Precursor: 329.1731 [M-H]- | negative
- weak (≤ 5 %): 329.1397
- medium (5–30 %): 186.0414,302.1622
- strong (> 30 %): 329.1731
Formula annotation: C16H22N6O2. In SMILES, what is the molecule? COCC1(C)CCN(C(=O)Nc2cnn(-c3ncccn3)c2)CC1. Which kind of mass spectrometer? Orbitrap ID-X. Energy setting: 20% (normalized).
